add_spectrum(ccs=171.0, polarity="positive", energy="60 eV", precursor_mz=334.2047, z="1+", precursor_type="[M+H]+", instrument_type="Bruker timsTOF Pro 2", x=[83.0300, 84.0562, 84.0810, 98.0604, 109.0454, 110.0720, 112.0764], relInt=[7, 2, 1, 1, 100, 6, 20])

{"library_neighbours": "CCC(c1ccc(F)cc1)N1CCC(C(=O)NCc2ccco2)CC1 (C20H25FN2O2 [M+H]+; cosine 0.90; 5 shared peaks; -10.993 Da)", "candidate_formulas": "C19H28ClN3 (+0.7 ppm), C17H24FN5O (+2.8 ppm), C14H28FN5OS (-7.3 ppm), C16H32ClN3S (-9.4 ppm); 17 CHNOPSFCl formulas within 10 ppm", "formula": "C17H24FN5O", "precursor_ion": "C17H25FN5O+", "fragments": "112.0764 C6H10NO+; 109.0454 C7H6F+", "diagnostic_ions": "109.0454 = fluorobenzyl", "smiles": "CN(CCN1CCOC(c2nncn2C)C1)Cc1ccc(F)cc1"}
